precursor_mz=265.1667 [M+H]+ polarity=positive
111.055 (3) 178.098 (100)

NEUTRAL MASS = 264.1586
FORMULA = C13H20N4O2
FRAGMENTS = 178.098 C9H12N3O+
NEUTRAL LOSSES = C4H9NO (morpholine) to 178.098
SMILES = Cc1cnc(C(=O)N(C)CCN2CCOCC2)cn1
INSTRUMENT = Orbitrap ID-X
COLLISION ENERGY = NCE 30%
